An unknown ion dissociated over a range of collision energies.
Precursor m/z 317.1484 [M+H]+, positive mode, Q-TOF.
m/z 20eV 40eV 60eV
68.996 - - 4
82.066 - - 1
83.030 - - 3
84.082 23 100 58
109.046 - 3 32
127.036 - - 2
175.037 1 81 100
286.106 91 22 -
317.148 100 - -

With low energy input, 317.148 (C15H20F3N2O2+) is the prominent product ion; with high energy input, 175.037 (C8H6F3O+) is.
1. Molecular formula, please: C15H19F3N2O2
2. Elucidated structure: CNC1CCCN(C(=O)Cc2ccc(OC(F)(F)F)cc2)C1
